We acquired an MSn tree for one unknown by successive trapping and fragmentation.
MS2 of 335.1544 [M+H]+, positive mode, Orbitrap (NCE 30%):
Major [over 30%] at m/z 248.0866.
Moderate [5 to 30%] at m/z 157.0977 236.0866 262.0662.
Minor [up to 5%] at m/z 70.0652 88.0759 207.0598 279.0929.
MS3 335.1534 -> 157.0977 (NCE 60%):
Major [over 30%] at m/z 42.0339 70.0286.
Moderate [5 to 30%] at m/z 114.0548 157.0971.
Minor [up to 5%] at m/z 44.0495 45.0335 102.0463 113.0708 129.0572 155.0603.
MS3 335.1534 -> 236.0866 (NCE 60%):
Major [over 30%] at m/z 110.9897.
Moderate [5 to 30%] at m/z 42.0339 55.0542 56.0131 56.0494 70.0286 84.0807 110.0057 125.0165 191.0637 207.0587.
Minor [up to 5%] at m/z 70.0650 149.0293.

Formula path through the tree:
C16H23N4O2S+ -(C9H10N2S)-> C7H13N2O2+
1. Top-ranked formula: C16H22N4O2S
2. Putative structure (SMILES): Cc1nn(CCNC(=O)N2CCOCC2)c(C)c1-c1ccsc1
